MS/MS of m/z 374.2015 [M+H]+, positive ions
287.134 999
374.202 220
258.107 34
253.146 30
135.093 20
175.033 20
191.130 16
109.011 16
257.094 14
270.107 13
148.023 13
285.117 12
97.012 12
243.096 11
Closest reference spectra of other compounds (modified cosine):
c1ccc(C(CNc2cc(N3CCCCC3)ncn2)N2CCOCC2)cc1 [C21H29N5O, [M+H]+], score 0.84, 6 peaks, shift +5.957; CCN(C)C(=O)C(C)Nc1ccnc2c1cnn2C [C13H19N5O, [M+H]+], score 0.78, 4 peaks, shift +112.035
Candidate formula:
C19H27N5OS
Which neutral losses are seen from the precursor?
C4H9NO (morpholine) to 287.134
Functional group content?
tertiary amine; piperidine; morpholine; thiophene; pyrimidine
Proposed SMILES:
c1(NCC(c2cccs2)N2CCOCC2)cc(N2CCCCC2)ncn1
Instrument:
Bruker timsTOF Pro 2
Which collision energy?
20/40/60 eV combined
CCS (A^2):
192.8
